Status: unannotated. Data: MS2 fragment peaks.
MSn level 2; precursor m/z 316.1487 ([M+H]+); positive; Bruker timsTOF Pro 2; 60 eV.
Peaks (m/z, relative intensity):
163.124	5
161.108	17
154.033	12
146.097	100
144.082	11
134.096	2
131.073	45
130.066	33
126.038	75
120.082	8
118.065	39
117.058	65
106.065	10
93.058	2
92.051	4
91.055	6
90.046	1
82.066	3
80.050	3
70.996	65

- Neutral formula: C17H21N3OS
- Compound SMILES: CCc1nc(CC(=O)N2CCC(c3ccccn3)CC2)cs1
